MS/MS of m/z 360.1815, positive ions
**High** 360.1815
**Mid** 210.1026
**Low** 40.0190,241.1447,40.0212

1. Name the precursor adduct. [M+H]+
2. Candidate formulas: C21H21N5O (-1.1 ppm), C15H26ClF4N3 (-2.5 ppm), C10H23F2N7O5 (+3.8 ppm), C12H30ClN5O3S (-4.4 ppm); 25 CHNOPSFCl formulas within 5 ppm
3. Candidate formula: C21H21N5O
4. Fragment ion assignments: 210.1026 C13H12N3+
5. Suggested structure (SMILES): CN(C(=O)Cc1cccnc1)C1CN(c2ccc(-c3ccccc3)nn2)C1
6. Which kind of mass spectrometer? Orbitrap ID-X
7. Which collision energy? 20% (normalized)
